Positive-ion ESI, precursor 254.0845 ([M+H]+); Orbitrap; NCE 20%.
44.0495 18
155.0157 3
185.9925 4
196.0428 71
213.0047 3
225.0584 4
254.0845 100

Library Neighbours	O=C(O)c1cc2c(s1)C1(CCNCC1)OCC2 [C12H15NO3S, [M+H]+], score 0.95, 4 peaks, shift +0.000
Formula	C12H15NO3S
Smiles	O=C(O)c1cc2c(s1)CCOC21CCNCC1
